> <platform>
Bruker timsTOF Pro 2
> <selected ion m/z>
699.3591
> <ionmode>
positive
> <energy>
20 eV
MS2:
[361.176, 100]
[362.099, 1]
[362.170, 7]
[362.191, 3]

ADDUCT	[2M+Na]+
FORMULA	C18H22N6O
